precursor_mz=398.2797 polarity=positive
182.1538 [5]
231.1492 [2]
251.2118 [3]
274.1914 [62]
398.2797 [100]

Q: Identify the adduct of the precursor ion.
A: [M+H]+
Q: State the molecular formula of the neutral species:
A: C24H35N3O2
Q: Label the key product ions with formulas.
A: 274.1914 C16H24N3O+, 182.1538 C11H20NO+
Q: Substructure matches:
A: amide, lactam, tertiary amine, benzene ring
Q: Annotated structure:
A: O=C(CC1CCCCC1)N1CCCN(C2CCN(Cc3ccccc3)C2=O)CC1
Q: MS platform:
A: Orbitrap ID-X
Q: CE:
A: NCE 20
